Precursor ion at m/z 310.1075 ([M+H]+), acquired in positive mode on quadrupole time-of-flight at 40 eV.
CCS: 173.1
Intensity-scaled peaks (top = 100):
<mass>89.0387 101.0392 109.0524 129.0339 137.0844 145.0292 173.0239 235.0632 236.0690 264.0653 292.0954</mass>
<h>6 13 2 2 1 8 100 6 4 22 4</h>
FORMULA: C18H15NO4
SMILES: CCOc1ccc(NC(=O)c2cc3ccccc3oc2=O)cc1
